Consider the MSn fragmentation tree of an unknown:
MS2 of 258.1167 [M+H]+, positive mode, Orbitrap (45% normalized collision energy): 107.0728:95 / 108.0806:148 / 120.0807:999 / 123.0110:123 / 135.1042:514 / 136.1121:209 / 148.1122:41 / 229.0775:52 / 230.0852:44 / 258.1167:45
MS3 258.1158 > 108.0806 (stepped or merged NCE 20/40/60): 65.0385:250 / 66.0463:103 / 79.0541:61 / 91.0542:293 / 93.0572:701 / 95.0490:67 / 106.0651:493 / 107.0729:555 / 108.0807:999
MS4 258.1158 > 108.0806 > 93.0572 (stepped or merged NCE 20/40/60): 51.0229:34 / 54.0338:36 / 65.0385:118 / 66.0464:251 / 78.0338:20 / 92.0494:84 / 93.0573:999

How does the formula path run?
C12H20NO3S+ -(C5H10O3S)-> C7H10N+ -(CH3)-> C6H7N+
{"formula": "C12H19NO3S", "smiles": "CCN(CCCS(=O)(=O)O)c1cccc(C)c1"}
